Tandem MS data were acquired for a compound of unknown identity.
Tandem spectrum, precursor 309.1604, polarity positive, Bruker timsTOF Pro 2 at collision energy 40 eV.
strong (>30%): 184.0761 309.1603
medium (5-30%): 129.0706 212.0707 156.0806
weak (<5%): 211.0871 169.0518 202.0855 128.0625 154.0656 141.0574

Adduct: [M+H-H2O]+
Neutral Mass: 326.1630
Precursor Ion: C19H21N2O2+
Fragments: 212.0707 C13H10NO2+, 211.0871 C13H11N2O+, 184.0761 C12H10NO+, 169.0518 C11H7NO+, 156.0806 C11H10N+
Formula: C19H22N2O3
Rdbe: 10
Groups: amide, alcohol, benzene ring, pyridine, piperidine
Smiles: Cc1cccc(Oc2ccc(C(=O)N3CCCCC3CO)nc2)c1
